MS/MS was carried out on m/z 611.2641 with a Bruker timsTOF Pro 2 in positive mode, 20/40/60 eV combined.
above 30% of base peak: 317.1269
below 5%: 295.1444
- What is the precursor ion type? [2M+Na]+
- Assigned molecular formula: C18H18N2O2
